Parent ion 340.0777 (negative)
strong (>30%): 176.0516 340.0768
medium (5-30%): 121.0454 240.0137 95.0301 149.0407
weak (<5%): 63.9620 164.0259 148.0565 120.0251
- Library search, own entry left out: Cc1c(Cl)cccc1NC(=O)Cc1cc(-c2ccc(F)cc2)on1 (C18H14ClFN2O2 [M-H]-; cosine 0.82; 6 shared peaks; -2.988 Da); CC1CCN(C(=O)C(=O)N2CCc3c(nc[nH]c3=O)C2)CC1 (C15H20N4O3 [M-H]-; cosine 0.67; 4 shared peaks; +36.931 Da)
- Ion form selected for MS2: [M-H]-
- From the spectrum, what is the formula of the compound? C14H16FN3O4S
- Which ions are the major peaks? 240.0137 C10H7FNO3S-; 176.0516 C10H7FNO-; 95.0301 C6H4F-; 63.9620 O2S-
- Which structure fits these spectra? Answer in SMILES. CN(C)C(=O)CNS(=O)(=O)Cc1cc(-c2ccc(F)cc2)no1
- Which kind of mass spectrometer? Bruker timsTOF Pro 2
- CE: stepped 20/40/60 eV
- CCS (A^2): 179.2
